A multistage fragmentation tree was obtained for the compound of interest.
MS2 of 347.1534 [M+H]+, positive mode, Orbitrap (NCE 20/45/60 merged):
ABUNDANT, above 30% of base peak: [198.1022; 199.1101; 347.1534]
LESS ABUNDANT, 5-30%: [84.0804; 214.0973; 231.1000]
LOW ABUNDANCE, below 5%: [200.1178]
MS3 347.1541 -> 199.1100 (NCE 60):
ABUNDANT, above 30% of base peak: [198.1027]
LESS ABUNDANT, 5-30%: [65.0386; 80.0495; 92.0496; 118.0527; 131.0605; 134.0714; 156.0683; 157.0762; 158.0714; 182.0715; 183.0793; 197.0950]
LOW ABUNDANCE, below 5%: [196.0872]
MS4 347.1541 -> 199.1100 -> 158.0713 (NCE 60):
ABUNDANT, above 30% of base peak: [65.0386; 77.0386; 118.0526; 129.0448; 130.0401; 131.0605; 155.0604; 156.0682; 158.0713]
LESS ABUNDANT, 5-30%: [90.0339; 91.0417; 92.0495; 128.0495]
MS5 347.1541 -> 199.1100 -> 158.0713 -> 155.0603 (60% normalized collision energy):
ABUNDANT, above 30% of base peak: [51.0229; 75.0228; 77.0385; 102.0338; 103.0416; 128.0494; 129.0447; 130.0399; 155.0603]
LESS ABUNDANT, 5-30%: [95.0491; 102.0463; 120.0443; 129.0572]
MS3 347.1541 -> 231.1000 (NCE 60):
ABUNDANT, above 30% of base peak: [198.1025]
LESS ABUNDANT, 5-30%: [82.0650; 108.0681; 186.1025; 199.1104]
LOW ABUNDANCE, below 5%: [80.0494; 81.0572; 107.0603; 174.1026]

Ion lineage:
C17H23N4O2S+ -(C5H10NO2S)-> C12H13N3+ -(C3H5)-> C9H8N3+
FORMULA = C17H22N4O2S
SMILES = Cc1cc(C)nc(Nc2ccc(S(=O)(=O)N3CCCCC3)cc2)n1
